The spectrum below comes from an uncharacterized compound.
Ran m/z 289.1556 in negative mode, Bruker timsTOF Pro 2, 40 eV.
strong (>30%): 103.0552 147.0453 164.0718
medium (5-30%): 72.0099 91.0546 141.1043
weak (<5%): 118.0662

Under [M-H]-, neutral M equals 289.1556 + 1.0073 = 290.1629 Da.
Candidates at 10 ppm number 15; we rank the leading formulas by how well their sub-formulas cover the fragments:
C16H22N2O3 -0.6 ppm, 100%
C9H22N8OS -2.9 ppm, 97%
C11H23ClN6O +2.4 ppm, 77%
Fragment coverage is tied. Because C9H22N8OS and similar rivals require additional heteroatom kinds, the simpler C16H22N2O3 is chosen (-0.6 ppm; RDBE 7).
Main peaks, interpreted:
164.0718 C9H10NO2-, loss of C7H11NO
147.0453 C9H7O2-, loss of C7H14N2O
141.1043 C7H13N2O-, loss of C9H8O2
118.0662 C8H8N-, loss of C8H13NO3
103.0552 C8H7-, loss of C8H14N2O3
91.0546 C7H7-, loss of C9H14N2O3
72.0099 C2H2NO2-, loss of C14H19NO
Pieces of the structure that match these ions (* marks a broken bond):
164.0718 *NC(Cc1ccccc1)C(=O)O
147.0453 *C(Cc1ccccc1)C(=O)O
141.1043 *NC(=O)CN1CCCC1C
118.0662 *NC(*)Cc1ccccc1
Taken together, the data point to (2S)-2-[2-(2-methylpyrrolidin-1-yl)acetamido]-3-phenylpropanoic acid (C16H22N2O3; C(c1ccccc1)C(NC(=O)CN1CCCC1C)C(=O)O).
